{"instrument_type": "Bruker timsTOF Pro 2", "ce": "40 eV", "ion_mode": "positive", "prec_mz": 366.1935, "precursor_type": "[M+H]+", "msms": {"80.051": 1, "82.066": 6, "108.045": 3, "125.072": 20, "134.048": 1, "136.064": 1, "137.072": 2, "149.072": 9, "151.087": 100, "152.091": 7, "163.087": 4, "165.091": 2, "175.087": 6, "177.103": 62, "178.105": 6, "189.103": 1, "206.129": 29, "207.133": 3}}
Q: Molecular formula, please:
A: C20H23N5O2
Q: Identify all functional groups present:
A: methoxy, tertiary amine, aniline nitrogen, benzene ring, pyridine, piperazine
Q: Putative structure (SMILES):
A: COc1ccnc(N2CCN(CCc3nc(-c4ccccc4)no3)CC2)c1
